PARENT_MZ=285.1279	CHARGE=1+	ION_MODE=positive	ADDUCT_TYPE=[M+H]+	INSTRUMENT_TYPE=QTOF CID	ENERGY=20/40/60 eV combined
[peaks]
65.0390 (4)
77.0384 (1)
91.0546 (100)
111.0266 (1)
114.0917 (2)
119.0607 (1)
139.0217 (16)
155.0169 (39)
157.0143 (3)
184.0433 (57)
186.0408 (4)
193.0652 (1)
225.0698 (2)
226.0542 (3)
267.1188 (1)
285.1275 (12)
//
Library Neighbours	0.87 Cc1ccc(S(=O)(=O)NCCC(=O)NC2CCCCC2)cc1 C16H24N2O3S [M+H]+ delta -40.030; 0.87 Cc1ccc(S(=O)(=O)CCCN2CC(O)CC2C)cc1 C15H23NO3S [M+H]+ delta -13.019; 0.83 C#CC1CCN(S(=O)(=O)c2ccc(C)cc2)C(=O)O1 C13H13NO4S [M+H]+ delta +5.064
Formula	C13H20N2O3S
Fragments	226.0542 C10H12NO3S+; 184.0433 C8H10NO2S+; 155.0169 C7H7O2S+; 139.0217 C7H7OS+; 91.0546 C7H7+
Smiles	Cc1ccc(S(=O)(=O)NCCC(=O)NC(C)C)cc1
